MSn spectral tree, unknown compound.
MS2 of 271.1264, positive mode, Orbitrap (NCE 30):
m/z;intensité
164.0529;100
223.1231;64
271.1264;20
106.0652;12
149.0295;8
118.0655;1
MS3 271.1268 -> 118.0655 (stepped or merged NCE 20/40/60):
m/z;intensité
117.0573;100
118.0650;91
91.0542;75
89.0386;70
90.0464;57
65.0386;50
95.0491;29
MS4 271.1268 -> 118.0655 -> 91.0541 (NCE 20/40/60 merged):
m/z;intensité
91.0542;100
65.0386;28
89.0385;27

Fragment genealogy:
C16H19N2S+ -(C8H11NS)-> C8H8N+ -(CHN)-> C7H7+
ADDUCT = [M+H]+
FORMULA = C16H18N2S
SMILES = CSC(=Nc1ccc(C)cc1)Nc1ccc(C)cc1
